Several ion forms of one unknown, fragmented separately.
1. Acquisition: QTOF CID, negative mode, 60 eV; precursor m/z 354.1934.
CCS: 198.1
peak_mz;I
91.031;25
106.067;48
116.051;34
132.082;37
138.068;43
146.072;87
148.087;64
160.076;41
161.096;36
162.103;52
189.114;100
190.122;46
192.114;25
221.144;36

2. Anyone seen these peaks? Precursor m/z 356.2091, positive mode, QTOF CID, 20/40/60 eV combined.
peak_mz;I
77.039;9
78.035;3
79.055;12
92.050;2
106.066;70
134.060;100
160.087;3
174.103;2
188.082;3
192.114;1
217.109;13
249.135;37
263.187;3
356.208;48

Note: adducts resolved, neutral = 355.2007 from 354.1934 as [M-H]-; 355.2018 from 356.2091 as [M+H]+.
{"formula": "C19H25N5O2", "fragments": "from the [M-H]- precursor, 189.114 C10H13N4-, 162.103 C9H12N3-, 148.087 C8H10N3-, 146.072 C8H8N3-, 106.067 C7H8N-", "smiles": "COCc1n[nH]c(C2CN(C(=O)c3cccn3C3CC3)CC2C2CC2)n1"}
